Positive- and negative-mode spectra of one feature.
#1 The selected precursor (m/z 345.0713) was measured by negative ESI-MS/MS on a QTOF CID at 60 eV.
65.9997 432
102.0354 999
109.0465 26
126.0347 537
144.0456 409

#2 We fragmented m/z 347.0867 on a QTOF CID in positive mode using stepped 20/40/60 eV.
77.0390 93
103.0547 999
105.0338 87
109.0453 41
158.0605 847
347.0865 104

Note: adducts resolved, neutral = 346.0786 from 345.0713 as [M-H]-, 346.0794 from 347.0867 as [M+H]+.
{"formula": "C17H15FN2O3S", "fragments": "from the [M+H]+ precursor, 158.0605 C10H8NO+, 109.0453 C7H6F+, 77.0390 C6H5+", "smiles": "Cc1ccc(F)cc1S(=O)(=O)NCc1ncc(-c2ccccc2)o1"}
